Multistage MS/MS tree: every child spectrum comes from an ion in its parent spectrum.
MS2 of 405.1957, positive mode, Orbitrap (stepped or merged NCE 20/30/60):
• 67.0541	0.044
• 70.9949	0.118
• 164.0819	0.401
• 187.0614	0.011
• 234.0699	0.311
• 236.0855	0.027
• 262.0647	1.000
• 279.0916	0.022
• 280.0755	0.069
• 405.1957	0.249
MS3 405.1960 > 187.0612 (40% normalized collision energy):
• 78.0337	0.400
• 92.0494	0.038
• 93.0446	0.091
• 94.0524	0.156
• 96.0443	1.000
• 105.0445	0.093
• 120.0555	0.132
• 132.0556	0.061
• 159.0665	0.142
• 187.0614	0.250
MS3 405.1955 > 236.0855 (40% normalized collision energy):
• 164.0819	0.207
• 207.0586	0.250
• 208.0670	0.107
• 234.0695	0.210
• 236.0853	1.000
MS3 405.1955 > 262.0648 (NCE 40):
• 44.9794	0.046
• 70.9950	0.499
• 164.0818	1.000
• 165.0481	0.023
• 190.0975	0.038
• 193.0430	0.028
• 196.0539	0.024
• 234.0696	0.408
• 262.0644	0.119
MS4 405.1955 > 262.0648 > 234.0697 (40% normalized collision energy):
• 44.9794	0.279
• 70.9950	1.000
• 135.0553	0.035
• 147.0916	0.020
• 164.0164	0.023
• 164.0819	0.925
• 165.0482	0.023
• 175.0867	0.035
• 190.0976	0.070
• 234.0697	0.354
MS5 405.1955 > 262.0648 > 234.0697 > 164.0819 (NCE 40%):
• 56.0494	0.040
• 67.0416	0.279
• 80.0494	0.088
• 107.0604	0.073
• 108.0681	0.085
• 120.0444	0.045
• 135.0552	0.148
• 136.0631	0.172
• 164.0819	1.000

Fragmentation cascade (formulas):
C20H29N4O3S+ -(C9H15NO2)-> C11H14N3OS+
C20H29N4O3S+ -(C8H17NO)-> C12H12N3O2S+ -(CO)-> C11H12N3OS+
Adduct	[M+H]+
Formula	C20H28N4O3S
Smiles	Cc1nc(-c2c(C)c(C)nn(C)c2=O)sc1C(=O)NCC(O)C1CCCCC1
